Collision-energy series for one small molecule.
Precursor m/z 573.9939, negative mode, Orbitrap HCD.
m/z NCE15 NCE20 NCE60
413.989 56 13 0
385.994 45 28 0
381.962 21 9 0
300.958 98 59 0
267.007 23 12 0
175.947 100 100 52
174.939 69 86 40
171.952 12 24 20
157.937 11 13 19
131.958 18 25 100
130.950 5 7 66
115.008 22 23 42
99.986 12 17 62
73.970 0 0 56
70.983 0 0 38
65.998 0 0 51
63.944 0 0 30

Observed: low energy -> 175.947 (C4H2NO3S2-) base peak; high energy -> 131.958 (C3H2NOS2-) base peak.
Adduct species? [M-H]-
Interpreted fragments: 175.947 C4H2NO3S2-, 171.952 C5H2NO2S2-, 157.937 C4NO2S2-, 131.958 C3H2NOS2-, 130.950 C3HNOS2-, 115.008 C2H3N4S-, 99.986 C3H2NOS-, 70.983 C2HNS-
What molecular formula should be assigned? C17H17N7O8S4
What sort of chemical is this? Lactams / Beta lactams
Structure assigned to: cefotetan
Structure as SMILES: COC1(NC(=O)C2SC(=C(C(N)=O)C(=O)O)S2)C(=O)N2C(C(=O)O)=C(CSc3nnnn3C)CSC21
